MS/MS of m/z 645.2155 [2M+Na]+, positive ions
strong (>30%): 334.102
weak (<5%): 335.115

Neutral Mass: 311.1126
Formula: C14H21N3OS2
Rdbe: 6
Instrument: Bruker timsTOF Pro 2
Collision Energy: 20 eV
Ccs: 250.8
